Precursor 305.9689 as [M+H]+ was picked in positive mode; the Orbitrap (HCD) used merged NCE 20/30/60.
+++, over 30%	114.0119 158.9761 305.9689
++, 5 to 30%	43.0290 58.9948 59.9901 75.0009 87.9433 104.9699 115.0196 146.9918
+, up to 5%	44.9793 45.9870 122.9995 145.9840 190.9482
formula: C10H9Cl2N3S2
rdbe: 7
smiles: C(SCc1ccc(Cl)cc1Cl)c1nnc(N)s1
